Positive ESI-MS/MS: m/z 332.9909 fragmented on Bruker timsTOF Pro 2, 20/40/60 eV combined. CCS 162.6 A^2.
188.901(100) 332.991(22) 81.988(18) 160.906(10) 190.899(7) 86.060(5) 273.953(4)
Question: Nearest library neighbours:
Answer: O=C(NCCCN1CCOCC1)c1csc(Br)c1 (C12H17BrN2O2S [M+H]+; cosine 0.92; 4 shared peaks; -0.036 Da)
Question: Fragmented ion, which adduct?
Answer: [M+H]+
Question: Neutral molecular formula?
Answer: C11H13BrN2O3S
Question: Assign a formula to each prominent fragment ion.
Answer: 273.953 C9H9BrNO2S+; 188.901 C5H2BrOS+; 160.906 C4H2BrS+; 86.060 C4H8NO+; 81.988 C4H2S+
Question: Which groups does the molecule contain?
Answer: amide, morpholine, thiophene, aryl bromide
Question: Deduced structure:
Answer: C(=O)(c1csc(Br)c1)N1CCOC(C(=O)NC)C1
